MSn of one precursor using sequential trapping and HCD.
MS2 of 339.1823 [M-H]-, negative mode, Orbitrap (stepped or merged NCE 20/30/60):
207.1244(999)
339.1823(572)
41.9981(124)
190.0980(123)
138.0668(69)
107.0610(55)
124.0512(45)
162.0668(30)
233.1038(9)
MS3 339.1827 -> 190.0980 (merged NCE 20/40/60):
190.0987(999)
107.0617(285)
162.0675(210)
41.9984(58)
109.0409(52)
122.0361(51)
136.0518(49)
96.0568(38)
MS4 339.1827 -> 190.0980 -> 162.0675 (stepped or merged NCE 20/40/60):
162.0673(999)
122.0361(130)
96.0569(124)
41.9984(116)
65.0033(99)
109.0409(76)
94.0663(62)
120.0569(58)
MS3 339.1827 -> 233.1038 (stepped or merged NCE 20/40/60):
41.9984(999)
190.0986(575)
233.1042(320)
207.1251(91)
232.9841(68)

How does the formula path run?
C19H23N4O2- -(C9H11NO)-> C10H12N3O- -(C2H4)-> C8H8N3O-
C19H23N4O2- -(C8H10)-> C11H13N4O2-
Neutral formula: C19H24N4O2
Deduced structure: Cc1ccc(CC(=O)NC2CCCN(c3nc(C)cc(=O)[nH]3)C2)cc1
